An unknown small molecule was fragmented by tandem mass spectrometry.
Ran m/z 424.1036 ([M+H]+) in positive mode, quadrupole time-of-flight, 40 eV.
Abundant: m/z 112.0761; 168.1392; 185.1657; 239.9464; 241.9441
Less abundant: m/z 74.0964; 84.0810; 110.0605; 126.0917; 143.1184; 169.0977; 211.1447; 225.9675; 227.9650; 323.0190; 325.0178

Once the [M+H]+ adduct is accounted for, M = 424.1036 - 1.0073 = 423.0963 Da.
The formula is C19H23BrFN3O2 (+1.3 ppm, RDBE 9).
Product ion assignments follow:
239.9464 C9H4BrFNO+, loss of C10H20N2O
185.1657 C10H21N2O+, loss of C9H3BrFNO
168.1392 C10H18NO+, loss of C9H6BrFN2O
112.0761 C6H10NO+, loss of C13H14BrFN2O
74.0964 C4H12N+, loss of C15H12BrFN2O2
Structural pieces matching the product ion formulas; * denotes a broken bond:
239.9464 *C(=O)c1cc2c(F)cc(Br)cc2[nH]1
185.1657 *N1CCC(C(=O)N(C)C(C)C)CC1
168.1392 *CCC(CC*)C(=O)N(C)C(C)C
74.0964 *N(C)C(C)C
The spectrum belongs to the C19H23BrFN3O2 compound c1(C(=O)N2CCC(C(=O)N(C)C(C)C)CC2)cc2c(F)cc(Br)cc2[nH]1.
